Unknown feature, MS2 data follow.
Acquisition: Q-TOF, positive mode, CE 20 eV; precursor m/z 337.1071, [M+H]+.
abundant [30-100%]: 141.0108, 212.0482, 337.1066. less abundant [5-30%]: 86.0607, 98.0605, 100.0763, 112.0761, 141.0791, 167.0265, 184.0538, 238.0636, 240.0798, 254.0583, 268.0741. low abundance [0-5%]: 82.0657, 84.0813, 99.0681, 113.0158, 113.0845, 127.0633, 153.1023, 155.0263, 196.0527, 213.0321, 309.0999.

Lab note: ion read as [M+H]+, so M = 337.1071 - 1.0073 = 336.0998 Da.
Formula: C15H17ClN4O3, +2.7 ppm, RDBE 9 (one of 93 candidates at 10 ppm).
Peak-by-peak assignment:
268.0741 C13H15ClNO3+, loss of C2H3N3
240.0798 C12H15ClNO2+, loss of C3H3N3O
238.0636 C12H13ClNO2+, loss of C3H5N3O
212.0482 C10H11ClNO2+, loss of C5H7N3O
141.0791 C5H9N4O+, loss of C10H9ClO2
141.0108 C7H6ClO+, loss of C8H12N4O2
112.0761 C6H10NO+, loss of C9H8ClN3O2
100.0763 C5H10NO+, loss of C10H8ClN3O2; methylene-morpholinium
86.0607 C4H8NO+, loss of C11H10ClN3O2
Proposed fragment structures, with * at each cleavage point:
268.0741 *CC1CN(C(=O)COc2ccc(Cl)cc2)CCO1
141.0108 *COc1ccc(Cl)cc1
100.0763 *CC1CN(*)CCO1
86.0607 *C1CN(*)CCO1
Hence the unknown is O=C(COc1ccc(Cl)cc1)N1CCOC(Cn2ccnn2)C1, corresponding to C15H17ClN4O3.
